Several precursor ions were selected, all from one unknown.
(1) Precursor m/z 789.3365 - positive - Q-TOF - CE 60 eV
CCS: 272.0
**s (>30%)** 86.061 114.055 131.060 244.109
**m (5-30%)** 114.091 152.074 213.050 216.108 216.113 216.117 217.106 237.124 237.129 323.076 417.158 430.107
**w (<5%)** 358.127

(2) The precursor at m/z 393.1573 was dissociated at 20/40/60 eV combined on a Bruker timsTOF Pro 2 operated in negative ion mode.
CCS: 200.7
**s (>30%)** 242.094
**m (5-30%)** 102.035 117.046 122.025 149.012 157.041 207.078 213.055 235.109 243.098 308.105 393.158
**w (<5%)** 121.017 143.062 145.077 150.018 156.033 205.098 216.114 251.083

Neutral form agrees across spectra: 394.1646 from 789.3365 as [2M+H]+; 394.1646 from 393.1573 as [M-H]-.
Deduce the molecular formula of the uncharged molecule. C21H22N4O4. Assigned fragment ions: from the [2M+H]+ precursor, 244.109 C13H14N3O2+; 216.113 C12H14N3O+; 131.060 C8H7N2+; 114.055 C5H8NO2+; 86.061 C4H8NO+. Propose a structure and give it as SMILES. c12cc(NC(=O)CN(CC)C(=O)CNc3ccc(C#N)cc3)ccc1OCCO2.
